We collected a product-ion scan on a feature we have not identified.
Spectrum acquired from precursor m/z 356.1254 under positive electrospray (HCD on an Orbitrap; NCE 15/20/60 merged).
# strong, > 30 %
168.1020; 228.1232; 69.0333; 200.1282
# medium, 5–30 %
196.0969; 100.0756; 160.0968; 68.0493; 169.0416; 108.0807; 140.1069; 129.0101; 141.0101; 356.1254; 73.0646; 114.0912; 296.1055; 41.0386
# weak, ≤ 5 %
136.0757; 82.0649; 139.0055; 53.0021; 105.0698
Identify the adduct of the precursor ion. [M+H]+. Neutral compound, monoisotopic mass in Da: 355.1187. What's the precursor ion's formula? C17H23ClNO5+. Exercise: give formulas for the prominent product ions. 228.1232 C11H18NO4+; 200.1282 C10H18NO3+; 196.0969 C10H14NO3+; 168.1020 C9H14NO2+; 69.0333 C4H5O+. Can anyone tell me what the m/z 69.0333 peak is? C4H5O+. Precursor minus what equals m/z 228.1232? C6H5ClO. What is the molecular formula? C17H22ClNO5. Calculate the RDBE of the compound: 7. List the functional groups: ester; amide; methoxy; benzene ring; pyrrolidine; aryl chloride. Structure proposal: COC(=O)C1CC(OC)CN1C(=O)C(C)(C)Oc1ccc(Cl)cc1.
